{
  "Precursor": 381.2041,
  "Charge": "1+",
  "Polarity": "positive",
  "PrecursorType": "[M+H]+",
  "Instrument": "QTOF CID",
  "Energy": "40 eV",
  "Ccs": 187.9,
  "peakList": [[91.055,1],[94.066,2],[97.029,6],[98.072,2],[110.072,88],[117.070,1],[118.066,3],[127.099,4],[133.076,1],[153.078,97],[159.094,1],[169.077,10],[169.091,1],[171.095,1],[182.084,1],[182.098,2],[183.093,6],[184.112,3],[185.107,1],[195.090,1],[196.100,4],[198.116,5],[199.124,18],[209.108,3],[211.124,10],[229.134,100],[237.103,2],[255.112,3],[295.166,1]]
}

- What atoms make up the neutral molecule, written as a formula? C20H24N6O2
- Connectivity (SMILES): Cc1nc(CCNC(=O)C2CCOC2c2ccnn2-c2ccccc2C)n[nH]1
